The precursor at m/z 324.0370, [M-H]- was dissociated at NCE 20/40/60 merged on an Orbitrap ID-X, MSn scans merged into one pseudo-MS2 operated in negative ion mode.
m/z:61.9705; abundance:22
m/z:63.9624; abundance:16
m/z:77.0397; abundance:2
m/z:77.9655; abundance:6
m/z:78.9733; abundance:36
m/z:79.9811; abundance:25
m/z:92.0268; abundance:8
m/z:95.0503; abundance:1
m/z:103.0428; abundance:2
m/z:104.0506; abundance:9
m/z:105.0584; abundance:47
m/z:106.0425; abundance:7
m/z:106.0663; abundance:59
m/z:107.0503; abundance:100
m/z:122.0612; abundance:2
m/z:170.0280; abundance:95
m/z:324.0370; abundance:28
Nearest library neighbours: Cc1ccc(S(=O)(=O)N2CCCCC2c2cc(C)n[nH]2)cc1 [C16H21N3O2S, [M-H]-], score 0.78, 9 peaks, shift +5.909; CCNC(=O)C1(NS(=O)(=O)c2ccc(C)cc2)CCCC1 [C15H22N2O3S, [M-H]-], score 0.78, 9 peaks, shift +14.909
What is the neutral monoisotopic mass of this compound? 325.0442
Neutral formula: C14H15NO4S2
Rings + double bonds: 8
What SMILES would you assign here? Cc1ccc(S(=O)(=O)NS(=O)(=O)c2ccc(C)cc2)cc1
